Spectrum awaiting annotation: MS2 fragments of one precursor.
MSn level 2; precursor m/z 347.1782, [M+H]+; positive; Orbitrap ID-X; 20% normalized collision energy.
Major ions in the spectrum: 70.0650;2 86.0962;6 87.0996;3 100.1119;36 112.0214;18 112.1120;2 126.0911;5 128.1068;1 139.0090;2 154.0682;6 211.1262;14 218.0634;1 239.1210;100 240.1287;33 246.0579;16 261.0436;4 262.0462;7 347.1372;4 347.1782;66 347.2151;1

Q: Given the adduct [M+H]+, what is the neutral mass? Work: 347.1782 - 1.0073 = 346.1709 Da.
5 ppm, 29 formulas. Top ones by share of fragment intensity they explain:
C14H27ClN6S +0.8 ppm, 86%
C11H22N8O5 -1.1 ppm, 87%
C19H26N2O2S -1.7 ppm, 94%
C12H23FN8OS +2.8 ppm, 87%
C16H27FN2O3S -5.0 ppm, 87%
Fragment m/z 112.0214 (C5H6NS+) is derivable from C19H26N2O2S only; C11H22N8O5 lacks the atoms for it.
Given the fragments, C19H26N2O2S is the most plausible formula (-1.7 ppm; RDBE 8).
Formulas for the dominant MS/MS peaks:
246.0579 C13H12NO2S+, loss of C6H15N
240.1287 C12H20N2OS+, loss of C7H7O
239.1210 C12H19N2OS+, loss of C7H8O
112.0214 C5H6NS+, loss of C14H21NO2
100.1119 C6H14N+, loss of C13H13NO2S
Proposed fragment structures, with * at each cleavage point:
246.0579 *C(=O)c1sc(COc2ccc(C)cc2)nc1C
240.1287 *Cc1nc(C)c(C(=O)N(CCC)CCC)s1
239.1210 *Cc1nc(C)c(C(=O)N(CCC)CCC)s1
112.0214 *Cc1nc(C)c(*)s1
The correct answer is 4-methyl-2-[(4-methylphenoxy)methyl]-N,N-dipropyl-1,3-thiazole-5-carboxamide, C19H26N2O2S, SMILES CCCN(CCC)C(=O)c1sc(COc2ccc(C)cc2)nc1C.
